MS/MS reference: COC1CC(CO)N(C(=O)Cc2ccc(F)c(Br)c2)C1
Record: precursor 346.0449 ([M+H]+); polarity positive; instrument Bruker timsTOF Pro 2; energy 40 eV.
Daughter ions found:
<productMz>80.0500 82.0658 100.0763 114.0924 132.1026 186.9560 328.0343</productMz>
<intensity>6 23 29 5 36 100 3</intensity>
<ann>"C5H6N+" "C5H8N+" "C5H10NO+" "C6H12NO+" "C6H14NO2+" "C7H5BrF+" "C14H16BrFNO2+"</ann>
CCS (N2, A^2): 168.7
